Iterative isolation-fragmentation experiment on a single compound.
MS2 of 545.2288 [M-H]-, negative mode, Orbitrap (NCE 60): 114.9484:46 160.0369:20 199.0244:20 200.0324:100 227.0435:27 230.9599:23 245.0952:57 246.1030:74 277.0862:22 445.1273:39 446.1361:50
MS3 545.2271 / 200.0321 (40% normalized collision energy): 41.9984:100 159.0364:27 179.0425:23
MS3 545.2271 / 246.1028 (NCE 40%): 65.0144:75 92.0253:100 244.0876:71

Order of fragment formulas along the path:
C30H28F3N6O-, minus C14H16F3N3O gives C16H12N3-
{"formula": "C30H29F3N6O", "smiles": "c1(C#Cc2cnc3ccnn3c2)cc(C(=O)Nc2cc(CN3CCN(C)CC3)cc(C(F)(F)F)c2)ccc1CC"}
